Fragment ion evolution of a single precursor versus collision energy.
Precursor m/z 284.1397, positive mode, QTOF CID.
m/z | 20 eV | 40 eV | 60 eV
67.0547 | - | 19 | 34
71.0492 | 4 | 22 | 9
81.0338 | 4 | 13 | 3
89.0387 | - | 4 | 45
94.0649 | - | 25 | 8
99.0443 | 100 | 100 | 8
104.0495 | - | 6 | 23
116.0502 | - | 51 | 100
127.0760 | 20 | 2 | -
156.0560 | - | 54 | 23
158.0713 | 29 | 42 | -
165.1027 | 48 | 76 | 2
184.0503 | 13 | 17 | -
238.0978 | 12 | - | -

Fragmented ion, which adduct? [M+H]+
Write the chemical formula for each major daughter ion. 238.0978 C14H12N3O+; 184.0503 C10H6N3O+; 158.0713 C9H8N3+; 156.0560 C9H6N3+; 116.0502 C8H6N+; 81.0338 C5H5O+; 71.0492 C4H7O+; 67.0547 C5H7+
Elemental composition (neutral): C16H17N3O2
Annotation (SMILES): C1C(OCC)CC1c1nc(-c2ccc3[nH]ccc3c2)no1
